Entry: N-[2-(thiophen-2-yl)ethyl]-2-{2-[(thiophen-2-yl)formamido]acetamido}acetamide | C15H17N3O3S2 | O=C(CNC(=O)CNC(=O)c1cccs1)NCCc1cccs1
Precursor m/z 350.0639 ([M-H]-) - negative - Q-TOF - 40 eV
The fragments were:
Large (over 30%)	113.036 [C4H5N2O2-]
Medium (5 to 30%)	82.996 [C4H3S-], 97.012 [C5H5S-], 99.019 [C3H3N2O2-], 156.042 [C5H6N3O3-], 183.060 [C8H11N2OS-]
Small (up to 5%)	73.040 [C2H5N2O-], 99.024, 138.032 [C5H4N3O2-], 181.044 [C8H9N2OS-], 209.033, 209.042, 266.056, 266.061 [C11H12N3O3S-]
CCS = 180.1
